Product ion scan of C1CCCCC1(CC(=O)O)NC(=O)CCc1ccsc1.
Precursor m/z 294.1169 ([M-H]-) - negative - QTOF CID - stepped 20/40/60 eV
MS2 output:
intense, over 30%: 154.034 [C7H8NOS-]	156.103 [C8H14NO2-]	294.117 [C15H20NO3S-]
moderate, 5 to 30%: 96.004 [C5H4S-]	111.028 [C6H7S-]
